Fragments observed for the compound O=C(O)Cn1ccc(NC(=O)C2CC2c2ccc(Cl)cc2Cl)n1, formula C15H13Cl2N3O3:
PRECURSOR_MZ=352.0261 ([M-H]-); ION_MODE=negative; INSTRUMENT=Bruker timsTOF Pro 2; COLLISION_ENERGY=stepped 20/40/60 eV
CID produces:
**minor (<5%)** 81.033
**intermediate (5-30%)** 210.972
**dominant (>30%)** 227.999,308.036,352.026
Ion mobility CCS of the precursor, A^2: 256.3
